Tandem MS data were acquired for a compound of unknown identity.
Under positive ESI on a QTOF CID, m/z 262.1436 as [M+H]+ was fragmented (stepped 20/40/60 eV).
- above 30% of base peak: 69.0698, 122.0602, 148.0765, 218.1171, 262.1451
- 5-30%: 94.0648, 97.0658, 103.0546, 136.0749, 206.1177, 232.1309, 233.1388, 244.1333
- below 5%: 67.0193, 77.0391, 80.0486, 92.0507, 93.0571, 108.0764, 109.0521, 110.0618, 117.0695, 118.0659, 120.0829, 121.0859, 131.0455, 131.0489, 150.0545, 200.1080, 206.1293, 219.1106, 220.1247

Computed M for [M+H]+: 262.1436 - 1.0073 = 261.1363
10 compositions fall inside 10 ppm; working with C15H19NO3 (-0.7 ppm; RDBE 7).
Diagnostic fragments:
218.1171 C13H16NO2+, loss of C2H4O
148.0765 C9H10NO+, loss of C6H10O2
122.0602 C7H8NO+, loss of C8H12O2
94.0648 C6H8N+, loss of C9H12O3
69.0698 C5H9+, loss of C10H11NO3
Result: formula C15H19NO3, SMILES O=C(Nc1ccc(OC2COC2)cc1)C1CCCC1
